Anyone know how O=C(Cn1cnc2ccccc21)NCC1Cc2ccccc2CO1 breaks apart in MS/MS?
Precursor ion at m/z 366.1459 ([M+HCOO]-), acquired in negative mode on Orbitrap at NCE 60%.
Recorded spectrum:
41.998 [19] [CNO-], 44.998 [100], 92.050 [3] [C6H6N-], 117.045 [54] [C7H5N2-], 129.045 [3] [C8H5N2-], 131.061 [33] [C8H7N2-], 147.056 [5], 157.040 [3] [C9H5N2O-], 198.066 [5] [C11H8N3O-]
